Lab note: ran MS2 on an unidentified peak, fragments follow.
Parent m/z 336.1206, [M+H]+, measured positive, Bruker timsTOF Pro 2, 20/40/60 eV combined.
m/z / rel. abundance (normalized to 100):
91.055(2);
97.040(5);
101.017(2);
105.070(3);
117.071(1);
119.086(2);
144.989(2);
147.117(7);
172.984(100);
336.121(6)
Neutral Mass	335.1126
Precursor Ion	C16H22N3OS2+
Fragments	172.984 C5H5N2OS2+, 147.117 C11H15+, 105.070 C8H9+
Formula	C16H21N3OS2
Rdbe	8
Groups	amide; thioether; benzene ring
Smiles	Cc1nnc(SCC(=O)NCCc2ccc(C(C)C)cc2)s1
